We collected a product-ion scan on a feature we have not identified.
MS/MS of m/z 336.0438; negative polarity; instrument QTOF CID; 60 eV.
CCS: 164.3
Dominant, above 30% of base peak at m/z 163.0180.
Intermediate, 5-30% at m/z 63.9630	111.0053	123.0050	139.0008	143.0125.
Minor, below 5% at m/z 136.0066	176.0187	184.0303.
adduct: [M-H]-
precursor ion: C12H10F4N3O2S-
formula: C12H11F4N3O2S
smiles: CCn1cc(NS(=O)(=O)c2ccc(F)cc2C(F)(F)F)cn1
